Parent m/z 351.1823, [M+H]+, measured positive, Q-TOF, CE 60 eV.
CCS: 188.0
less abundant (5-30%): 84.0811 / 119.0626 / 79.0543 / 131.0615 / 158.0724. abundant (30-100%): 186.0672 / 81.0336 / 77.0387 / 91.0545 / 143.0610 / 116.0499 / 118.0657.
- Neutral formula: C20H22N4O2
- Tentative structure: CC1CCN(C(=O)Nc2ccn(-c3ccccc3)n2)C(c2ccco2)C1
- What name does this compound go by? 2-(furan-2-yl)-4-methyl-N-(1-phenyl-1H-pyrazol-3-yl)piperidine-1-carboxamide
